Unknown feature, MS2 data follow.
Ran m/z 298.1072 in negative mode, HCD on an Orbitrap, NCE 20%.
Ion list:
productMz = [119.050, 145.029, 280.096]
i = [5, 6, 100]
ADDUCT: [M-H]-
FORMULA: C17H17NO4
SMILES: c1cc(C(O)CNC(=O)C=Cc2ccc(O)cc2)ccc1O
NAME: N-trans-p-Coumaroyloctopamine
